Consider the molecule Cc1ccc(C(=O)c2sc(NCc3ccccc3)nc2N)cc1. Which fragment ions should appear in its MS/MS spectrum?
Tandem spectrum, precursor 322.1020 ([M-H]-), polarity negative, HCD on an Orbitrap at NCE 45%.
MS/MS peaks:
big peaks: 189.024	190.032
mid-size peaks: 102.035	231.046	322.100
